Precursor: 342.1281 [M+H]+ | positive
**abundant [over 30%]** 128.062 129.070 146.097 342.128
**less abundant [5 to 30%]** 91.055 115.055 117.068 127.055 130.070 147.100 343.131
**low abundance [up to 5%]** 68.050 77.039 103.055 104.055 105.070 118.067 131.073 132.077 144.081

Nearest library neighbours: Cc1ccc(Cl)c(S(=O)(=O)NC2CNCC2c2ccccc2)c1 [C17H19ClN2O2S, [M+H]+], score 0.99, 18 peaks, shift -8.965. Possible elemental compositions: C18H16F5N (+1.6 ppm), C18H19N3O2S (+3.0 ppm), C10H23N5O4S2 (+4.9 ppm), C14H23Cl2F2N3 (-8.5 ppm); 65 CHNOPSFCl formulas within 10 ppm. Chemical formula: C18H19N3O2S. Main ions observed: 146.097 C10H12N+, 129.070 C10H9+, 128.062 C10H8+, 127.055 C10H7+, 117.068 C9H9+. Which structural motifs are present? secondary amine; nitrile; sulfonamide; benzene ring; pyrrolidine. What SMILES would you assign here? c1cc(C)c(C#N)c(S(=O)(=O)NC2CNCC2c2ccccc2)c1. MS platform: Bruker timsTOF Pro 2. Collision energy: stepped 20/40/60 eV. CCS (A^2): 179.8.
